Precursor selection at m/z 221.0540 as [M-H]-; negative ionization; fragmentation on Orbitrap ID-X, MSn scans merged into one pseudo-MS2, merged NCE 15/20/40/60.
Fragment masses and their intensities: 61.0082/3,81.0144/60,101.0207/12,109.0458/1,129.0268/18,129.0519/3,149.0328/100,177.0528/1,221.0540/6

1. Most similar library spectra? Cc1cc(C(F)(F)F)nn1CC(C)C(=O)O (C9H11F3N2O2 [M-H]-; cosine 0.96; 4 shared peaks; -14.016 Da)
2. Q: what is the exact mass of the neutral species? 222.0616
3. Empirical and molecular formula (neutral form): C8H9F3N2O2
4. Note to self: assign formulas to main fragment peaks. 149.0328 C5H4F3N2-; 129.0268 C5H3F2N2-
5. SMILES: Cc1cc(C(F)(F)F)nn1CCC(=O)O
